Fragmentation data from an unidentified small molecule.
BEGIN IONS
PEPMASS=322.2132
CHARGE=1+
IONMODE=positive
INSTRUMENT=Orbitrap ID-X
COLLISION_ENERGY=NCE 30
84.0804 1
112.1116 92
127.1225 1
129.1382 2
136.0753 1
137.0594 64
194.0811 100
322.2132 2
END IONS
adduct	[M+H]+
formula	C17H27N3O3
groups	amide, methoxy, secondary amine, tertiary amine, benzene ring, pyrrolidine
smiles	C(C)N1CCCC1CNCc1ccc(OCC(N)=O)c(OC)c1
